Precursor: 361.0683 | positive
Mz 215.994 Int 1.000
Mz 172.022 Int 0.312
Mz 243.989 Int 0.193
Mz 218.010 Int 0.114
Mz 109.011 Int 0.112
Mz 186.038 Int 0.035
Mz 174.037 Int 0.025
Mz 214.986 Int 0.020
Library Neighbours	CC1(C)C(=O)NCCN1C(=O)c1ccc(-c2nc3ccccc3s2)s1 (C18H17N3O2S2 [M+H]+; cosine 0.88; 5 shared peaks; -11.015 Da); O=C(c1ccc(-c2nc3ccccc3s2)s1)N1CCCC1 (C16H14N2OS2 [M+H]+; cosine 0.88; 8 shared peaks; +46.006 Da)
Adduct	[M+H]+
Neutral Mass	360.0602
Candidate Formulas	C17H16N2O3S2 (+2.2 ppm), C12H17ClN6OS2 (+4.6 ppm), C16H12N2O8 (+4.6 ppm), C10H13N6O7P (+7.5 ppm); 150 CHNOPSFCl formulas within 10 ppm
Formula	C17H16N2O3S2
Precursor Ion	C17H17N2O3S2+
Groups	amide, benzene ring, thiophene, thiazole
Name	5-(1,3-benzothiazol-2-yl)-N-[(1,4-dioxan-2-yl)methyl]thiophene-2-carboxamide
Smiles	O=C(NCC1COCCO1)c1ccc(-c2nc3ccccc3s2)s1
Instrument	Bruker timsTOF Pro 2
Collision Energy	60 eV
Ccs	191.4
